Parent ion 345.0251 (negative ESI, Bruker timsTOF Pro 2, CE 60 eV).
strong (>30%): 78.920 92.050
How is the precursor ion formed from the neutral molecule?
[M-H]-
Write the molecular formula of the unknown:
C16H15BrN2O2
Formula, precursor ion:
C16H14BrN2O2-
Which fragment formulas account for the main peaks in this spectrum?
92.050 C6H6N-; 78.920 Br-
Substructure-indicative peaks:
78.920 = bromide
Annotation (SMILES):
c1ccc(C(=O)O)c(CN2CCc3cc(Br)ccc3C2)n1
